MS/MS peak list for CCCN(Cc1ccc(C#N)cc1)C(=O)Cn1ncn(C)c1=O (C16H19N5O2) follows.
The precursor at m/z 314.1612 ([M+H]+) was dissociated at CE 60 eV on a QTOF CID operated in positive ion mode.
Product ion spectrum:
data <- data.frame(mz = c(116.050, 112.051, 89.039),
  rel_int = c(999, 65, 639),
  annotation = c("C8H6N+", "C4H6N3O+", "C7H5+"))
